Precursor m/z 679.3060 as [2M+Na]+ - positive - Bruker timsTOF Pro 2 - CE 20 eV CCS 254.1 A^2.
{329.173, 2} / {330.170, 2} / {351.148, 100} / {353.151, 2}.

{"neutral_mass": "328.1587", "formula": "C19H21FN2O2", "fragments": "351.148 C19H21FN2NaO2+", "rdbe": "10"}
